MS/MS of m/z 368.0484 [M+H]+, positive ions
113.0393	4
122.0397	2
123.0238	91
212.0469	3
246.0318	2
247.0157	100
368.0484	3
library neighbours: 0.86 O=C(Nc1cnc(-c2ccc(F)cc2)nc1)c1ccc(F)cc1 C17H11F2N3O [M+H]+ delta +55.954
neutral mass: 367.0411
candidate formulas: C20H11ClFNO3 (-0.1 ppm), C19H11FNO4P (+0.4 ppm), C9H9F3N7O4P (+1.5 ppm), C14H12ClFN5O2P (+2.7 ppm), C12H18ClN3O4S2 (-4.4 ppm); 73 CHNOPSFCl formulas within 5 ppm
formula: C20H11ClFNO3
fragments: 123.0238 C7H4FO+
smiles: O=C(Nc1ccc2c(=O)c3cccc(Cl)c3oc2c1)c1cccc(F)c1
instrument: Orbitrap ID-X
collision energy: NCE 45%
